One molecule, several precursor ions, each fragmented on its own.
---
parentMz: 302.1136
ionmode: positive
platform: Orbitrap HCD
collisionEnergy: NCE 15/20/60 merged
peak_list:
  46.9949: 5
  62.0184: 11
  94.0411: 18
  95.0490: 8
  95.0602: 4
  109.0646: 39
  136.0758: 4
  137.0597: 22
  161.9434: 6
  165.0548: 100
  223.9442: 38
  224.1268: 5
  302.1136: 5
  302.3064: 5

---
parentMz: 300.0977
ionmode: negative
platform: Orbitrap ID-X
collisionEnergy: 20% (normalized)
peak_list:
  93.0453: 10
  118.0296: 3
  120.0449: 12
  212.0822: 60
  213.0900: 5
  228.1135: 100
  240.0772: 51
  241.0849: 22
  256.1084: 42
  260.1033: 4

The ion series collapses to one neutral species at 301.1063 from 302.1136 as [M+H]+; 301.1050 from 300.0977 as [M-H]-.
FORMULA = C15H15N3O4
FRAGMENTS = from the [M+H]+ precursor, 165.0548 C9H9O3+; 137.0597 C8H9O2+; 109.0646 C7H9O+; 95.0490 C6H7O+; 94.0411 C6H6O+
SMILES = c1nc(C)cc(C(=O)NC(C(=O)O)c2ccc(OC)cc2)n1
